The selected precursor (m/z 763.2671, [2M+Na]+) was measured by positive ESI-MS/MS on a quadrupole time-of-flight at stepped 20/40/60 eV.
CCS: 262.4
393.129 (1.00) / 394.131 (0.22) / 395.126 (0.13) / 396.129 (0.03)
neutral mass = 370.1385
formula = C17H26N2O3S2
